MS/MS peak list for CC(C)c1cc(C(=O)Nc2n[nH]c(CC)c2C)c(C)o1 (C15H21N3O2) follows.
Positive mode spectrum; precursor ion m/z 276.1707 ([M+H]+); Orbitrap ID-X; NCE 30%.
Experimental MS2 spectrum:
**tall (over 30%)** 276.173 [C15H22N3O2+] 258.161 [C15H20N3O+] 152.082 [C7H10N3O+] 151.076 [C9H11O2+] 140.108 [C8H14NO+] 125.096 [C8H13O+] 107.086 [C8H11+]
